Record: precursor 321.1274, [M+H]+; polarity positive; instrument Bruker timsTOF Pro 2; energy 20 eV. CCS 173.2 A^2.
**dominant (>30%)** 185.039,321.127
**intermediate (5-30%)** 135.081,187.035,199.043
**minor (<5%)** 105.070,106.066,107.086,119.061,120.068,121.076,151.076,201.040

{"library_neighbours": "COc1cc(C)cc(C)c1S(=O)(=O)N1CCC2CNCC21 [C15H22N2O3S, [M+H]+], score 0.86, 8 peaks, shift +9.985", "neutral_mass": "320.1195", "formula": "C16H20N2O3S", "fragments": "199.043 C9H11O3S+, 135.081 C9H11O+, 119.061 C7H7N2+", "groups": "methoxy, sulfonamide, benzene ring, pyridine", "smiles": "COc1ccc(S(=O)(=O)NCCc2ccccn2)c(C)c1C"}
